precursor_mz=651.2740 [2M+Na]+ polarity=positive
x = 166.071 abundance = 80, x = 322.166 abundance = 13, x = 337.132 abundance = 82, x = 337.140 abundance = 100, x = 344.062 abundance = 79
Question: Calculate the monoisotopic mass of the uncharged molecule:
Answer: 314.1413
Question: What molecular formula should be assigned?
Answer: C13H22N4O3S
Question: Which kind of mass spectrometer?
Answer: Bruker timsTOF Pro 2
Question: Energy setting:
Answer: 60 eV
Question: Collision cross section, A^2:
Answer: 242.1
